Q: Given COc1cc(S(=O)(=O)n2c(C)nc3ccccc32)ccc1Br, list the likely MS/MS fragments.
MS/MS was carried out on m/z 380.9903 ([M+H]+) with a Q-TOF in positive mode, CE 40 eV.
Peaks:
78.0468 (81), 154.9495 (51), 169.9364 (33), 184.9601 (100), 200.9548 (56), 212.9661 (23)
CCS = 173.9
